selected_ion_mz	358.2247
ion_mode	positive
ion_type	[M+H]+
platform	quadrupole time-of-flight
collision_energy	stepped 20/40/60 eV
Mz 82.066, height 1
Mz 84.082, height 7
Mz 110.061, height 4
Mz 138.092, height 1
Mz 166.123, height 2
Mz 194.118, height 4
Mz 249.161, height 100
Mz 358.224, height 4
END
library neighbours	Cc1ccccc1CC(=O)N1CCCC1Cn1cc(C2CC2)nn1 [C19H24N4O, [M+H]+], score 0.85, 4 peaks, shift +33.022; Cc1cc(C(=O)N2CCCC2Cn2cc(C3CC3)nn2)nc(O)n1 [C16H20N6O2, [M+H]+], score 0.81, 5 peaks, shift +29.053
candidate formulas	C14H30F3N5S (+0.1 ppm), C19H27N5O2 (+2.7 ppm), C14H33FN3O4P (-5.2 ppm), C24H27N3 (-8.6 ppm); 29 CHNOPSFCl formulas within 10 ppm
formula	C19H27N5O2
smiles	n1nc(C2CC2)cn1CC1CCCN1C(=O)Cc1c(CC)noc1CC
